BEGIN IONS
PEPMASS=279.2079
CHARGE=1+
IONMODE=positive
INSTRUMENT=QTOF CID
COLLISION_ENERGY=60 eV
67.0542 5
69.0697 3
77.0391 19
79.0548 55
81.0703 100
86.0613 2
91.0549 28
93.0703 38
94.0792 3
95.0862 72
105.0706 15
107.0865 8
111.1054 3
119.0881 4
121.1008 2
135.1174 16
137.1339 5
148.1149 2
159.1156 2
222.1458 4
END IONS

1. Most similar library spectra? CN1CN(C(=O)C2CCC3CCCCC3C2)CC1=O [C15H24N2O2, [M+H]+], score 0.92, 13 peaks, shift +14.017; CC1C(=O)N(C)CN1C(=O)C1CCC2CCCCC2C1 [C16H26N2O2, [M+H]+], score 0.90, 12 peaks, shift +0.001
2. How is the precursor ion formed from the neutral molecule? [M+H]+
3. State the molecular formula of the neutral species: C16H26N2O2
4. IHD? 5
5. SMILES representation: C1CCC2CC(C(=O)N3CC(=O)N(CC)C3)CCC2C1
